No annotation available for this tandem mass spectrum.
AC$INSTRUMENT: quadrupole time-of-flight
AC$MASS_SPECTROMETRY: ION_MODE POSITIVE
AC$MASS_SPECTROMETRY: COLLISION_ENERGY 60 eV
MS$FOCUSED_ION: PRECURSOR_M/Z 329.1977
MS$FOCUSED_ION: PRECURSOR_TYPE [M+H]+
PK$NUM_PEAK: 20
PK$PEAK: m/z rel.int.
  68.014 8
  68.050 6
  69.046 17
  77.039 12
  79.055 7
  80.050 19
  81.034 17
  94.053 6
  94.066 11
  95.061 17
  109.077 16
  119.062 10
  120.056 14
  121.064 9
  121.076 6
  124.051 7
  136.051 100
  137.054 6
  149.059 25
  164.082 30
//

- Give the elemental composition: C18H24N4O2
- What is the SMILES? Cn1cc(NC(=O)N2CCCCCC2c2ccco2)c(C2CC2)n1
